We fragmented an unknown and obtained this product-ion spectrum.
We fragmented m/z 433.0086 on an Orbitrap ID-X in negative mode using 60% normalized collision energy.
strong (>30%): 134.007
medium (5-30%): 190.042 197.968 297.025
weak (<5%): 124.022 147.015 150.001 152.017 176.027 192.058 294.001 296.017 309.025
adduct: [M-H]-
fragments: 197.968 C7H4NO2S2-, 190.042 C11H9ClN-, 134.007 C7H4NS-
formula: C19H15ClN2O4S2
rdbe: 13
class: Benzothiazoles
smiles: c1nc2ccc(S(=O)(=O)n3c(CCCC(=O)O)cc4cc(Cl)ccc43)cc2s1
name: Lanifibranor
